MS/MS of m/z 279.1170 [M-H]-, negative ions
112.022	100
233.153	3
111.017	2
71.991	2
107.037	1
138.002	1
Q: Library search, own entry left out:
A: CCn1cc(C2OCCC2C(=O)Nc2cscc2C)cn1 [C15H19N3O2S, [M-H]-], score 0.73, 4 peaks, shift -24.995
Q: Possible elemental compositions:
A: C14H20N2O2S (-1.0 ppm), C11H21FN2O3S (-5.1 ppm), C11H19ClF2N4 (-8.4 ppm); 24 CHNOPSFCl formulas within 10 ppm
Q: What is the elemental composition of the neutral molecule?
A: C14H20N2O2S
Q: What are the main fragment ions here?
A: 112.022 C5H6NS-
Q: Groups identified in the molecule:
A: urea; thiophene
Q: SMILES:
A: Cc1cscc1NC(=O)NC1(C2CCCCO2)CC1
Q: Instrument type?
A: Bruker timsTOF Pro 2
Q: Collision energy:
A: 40 eV
Q: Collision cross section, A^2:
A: 171.1
